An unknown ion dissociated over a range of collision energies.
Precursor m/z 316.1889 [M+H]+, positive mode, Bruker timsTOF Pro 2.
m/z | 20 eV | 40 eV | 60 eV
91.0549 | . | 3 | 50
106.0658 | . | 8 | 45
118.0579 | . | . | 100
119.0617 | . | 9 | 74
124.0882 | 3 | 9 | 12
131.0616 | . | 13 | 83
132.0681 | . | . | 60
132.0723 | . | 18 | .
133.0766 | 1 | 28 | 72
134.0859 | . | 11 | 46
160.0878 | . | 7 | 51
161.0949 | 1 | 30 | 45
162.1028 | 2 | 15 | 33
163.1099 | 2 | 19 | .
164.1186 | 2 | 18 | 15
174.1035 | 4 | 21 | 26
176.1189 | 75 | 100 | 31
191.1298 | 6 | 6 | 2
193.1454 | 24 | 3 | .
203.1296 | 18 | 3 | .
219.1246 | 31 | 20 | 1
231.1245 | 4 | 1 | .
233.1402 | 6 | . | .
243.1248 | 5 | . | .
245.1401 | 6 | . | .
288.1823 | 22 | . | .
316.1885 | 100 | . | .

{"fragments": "219.1246 C11H15N4O+; 203.1296 C11H15N4+; 193.1454 C10H17N4+; 176.1189 C10H14N3+; 174.1035 C10H12N3+; 164.1186 C9H14N3+; 162.1028 C9H12N3+; 160.0878 C9H10N3+", "formula": "C15H21N7O", "smiles": "CCn1nncc1C(=O)N1CCCC1c1ccc(N(C)C)nn1"}
